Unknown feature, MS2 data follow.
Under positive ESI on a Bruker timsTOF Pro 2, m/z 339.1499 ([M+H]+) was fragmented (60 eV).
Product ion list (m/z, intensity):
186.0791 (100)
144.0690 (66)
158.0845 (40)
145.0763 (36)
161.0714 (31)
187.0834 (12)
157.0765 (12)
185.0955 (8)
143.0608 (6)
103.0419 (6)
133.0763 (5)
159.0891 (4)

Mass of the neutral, [M+H]+ basis: 339.1499 - 1.0073 = 338.1426 Da
Of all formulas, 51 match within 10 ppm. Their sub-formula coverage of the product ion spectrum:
C11H21F2N6O2P -1.6 ppm, 100%
C15H22N4O3S +4.0 ppm, 100%
C18H18F4N2 +6.0 ppm, 99%
Tied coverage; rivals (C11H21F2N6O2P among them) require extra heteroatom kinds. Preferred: C15H22N4O3S, +4.0 ppm, RDBE 7.
Which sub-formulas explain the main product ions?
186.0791 C11H10N2O+, loss of C4H13N2O2S
158.0845 C10H10N2+, loss of C5H13N2O3S
157.0765 C10H9N2+, loss of C5H14N2O3S
145.0763 C9H9N2+, loss of C6H14N2O3S
144.0690 C9H8N2+, loss of C6H15N2O3S
143.0608 C9H7N2+, loss of C6H16N2O3S
133.0763 C8H9N2+, loss of C7H14N2O3S
Bond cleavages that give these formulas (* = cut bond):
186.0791 *C(=O)CCc1nc2cc(*)ccc2n1C
158.0845 *CCc1nc2cc(*)ccc2n1C
157.0765 *CCc1nc2cc(*)ccc2n1C
145.0763 *Cc1nc2cc(*)ccc2n1C
So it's CCNC(=O)CCc1nc2cc(S(=O)(=O)N(C)C)ccc2n1C, which fits C15H22N4O3S.
